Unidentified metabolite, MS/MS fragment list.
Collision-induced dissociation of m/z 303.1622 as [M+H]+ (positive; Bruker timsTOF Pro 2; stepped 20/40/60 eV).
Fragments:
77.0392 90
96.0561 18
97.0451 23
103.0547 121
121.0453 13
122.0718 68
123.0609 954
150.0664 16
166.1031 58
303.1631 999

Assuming [M+H]+, subtracting the adduct gives 303.1622 - 1.0073 = 302.1549 Da for the neutral.
Mass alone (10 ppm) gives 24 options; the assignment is C16H19FN4O, error +2.1 ppm, RDBE 9.
Diagnostic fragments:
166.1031 C10H13FN+, loss of C6H7N3O
123.0609 C8H8F+, loss of C8H12N4O
122.0718 C6H8N3+, loss of C10H12FNO
103.0547 C8H7+, loss of C8H13FN4O
The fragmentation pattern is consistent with Cc1ccc(F)cc1CN(C)C(=O)C1CCc2nncn2C1, formula C16H19FN4O.
